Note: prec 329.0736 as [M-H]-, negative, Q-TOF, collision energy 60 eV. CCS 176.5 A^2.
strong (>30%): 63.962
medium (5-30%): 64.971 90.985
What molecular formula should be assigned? C14H19ClN2O3S
What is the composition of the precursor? C14H18ClN2O3S-
Sum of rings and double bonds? 6
Output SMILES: O=C(CN1CCCS(=O)(=O)CC1)NCc1ccc(Cl)cc1
